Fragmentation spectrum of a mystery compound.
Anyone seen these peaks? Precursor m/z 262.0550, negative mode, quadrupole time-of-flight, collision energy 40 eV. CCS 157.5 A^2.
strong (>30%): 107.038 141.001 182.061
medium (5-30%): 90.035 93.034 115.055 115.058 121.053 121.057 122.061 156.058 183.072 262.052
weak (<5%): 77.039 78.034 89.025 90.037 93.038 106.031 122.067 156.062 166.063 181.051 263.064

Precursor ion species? [M-H]-. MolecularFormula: C13H13NO3S. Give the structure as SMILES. c1cccc(S(=O)(=O)Nc2cccc(OC)c2)c1.
